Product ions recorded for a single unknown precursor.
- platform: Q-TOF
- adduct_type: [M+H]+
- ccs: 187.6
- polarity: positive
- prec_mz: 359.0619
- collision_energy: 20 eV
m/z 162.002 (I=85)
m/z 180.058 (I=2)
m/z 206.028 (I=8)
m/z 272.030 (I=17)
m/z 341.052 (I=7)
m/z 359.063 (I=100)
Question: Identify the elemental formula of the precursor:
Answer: C18H16ClN2O2S+
Question: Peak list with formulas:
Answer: 341.052 C18H14ClN2OS+; 206.028 C10H8NO2S+; 162.002 C8H4NOS+
Question: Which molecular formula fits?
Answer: C18H15ClN2O2S
Question: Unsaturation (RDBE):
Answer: 12
Question: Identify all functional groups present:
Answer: amide, benzene ring, morpholine, thiazole, aryl chloride
Question: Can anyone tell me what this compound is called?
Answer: 6-[2-(3-chlorophenyl)morpholine-4-carbonyl]-1,3-benzothiazole
Question: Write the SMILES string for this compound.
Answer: c1(Cl)cccc(C2CN(C(=O)c3ccc4ncsc4c3)CCO2)c1
